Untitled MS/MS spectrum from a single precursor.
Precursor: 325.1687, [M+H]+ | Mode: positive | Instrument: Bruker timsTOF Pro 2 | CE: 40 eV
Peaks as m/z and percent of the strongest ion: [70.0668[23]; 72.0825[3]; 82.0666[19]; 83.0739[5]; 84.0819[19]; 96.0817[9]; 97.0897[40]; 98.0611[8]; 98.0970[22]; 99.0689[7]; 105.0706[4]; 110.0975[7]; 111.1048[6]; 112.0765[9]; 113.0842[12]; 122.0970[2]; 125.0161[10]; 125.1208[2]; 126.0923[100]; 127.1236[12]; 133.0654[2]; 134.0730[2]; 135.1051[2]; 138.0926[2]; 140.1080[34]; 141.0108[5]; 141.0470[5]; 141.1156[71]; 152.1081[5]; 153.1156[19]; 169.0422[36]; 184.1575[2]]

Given [M+H]+, one obtains M = 325.1687 - 1.0073 = 324.1614 Da.
My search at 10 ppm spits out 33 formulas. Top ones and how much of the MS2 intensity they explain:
C17H25ClN2O2 +3.0 ppm, 87%
C16H25N2O3P +3.5 ppm, 87%
C15H21FN4O3 +5.1 ppm, 85%
C9H22FN8O2P +8.3 ppm, 87%
Explained-intensity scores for C17H25ClN2O2 and C16H25N2O3P are indistinguishable; the molecular formula is C17H25ClN2O2 (+3.0 ppm, RDBE 6).
Main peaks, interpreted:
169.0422 C9H10ClO+, loss of C8H16N2O
141.1156 C8H15NO+, loss of C9H11ClNO
140.1080 C8H14NO+, loss of C9H12ClNO
126.0923 C7H12NO+, loss of C10H14ClNO
98.0970 C6H12N+, loss of C11H14ClNO2
97.0897 C6H11N+, loss of C11H15ClNO2
70.0668 C4H8N+, loss of C13H18ClNO2
Spectrum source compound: C(=O)(C(C)Oc1ccc(Cl)cc1C)N1CCCC(CNC)C1, C17H25ClN2O2.
